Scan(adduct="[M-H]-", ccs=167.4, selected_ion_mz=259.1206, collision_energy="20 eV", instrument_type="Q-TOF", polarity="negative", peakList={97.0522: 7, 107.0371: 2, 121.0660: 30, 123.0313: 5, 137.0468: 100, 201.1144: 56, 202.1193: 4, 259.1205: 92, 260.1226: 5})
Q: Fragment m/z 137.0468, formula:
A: C5H5N4O-
Q: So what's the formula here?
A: C13H16N4O2
Q: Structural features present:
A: amide; benzene ring
Q: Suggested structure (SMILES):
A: CCc1ccc(OCC(=O)Nc2n[nH]c(C)n2)cc1
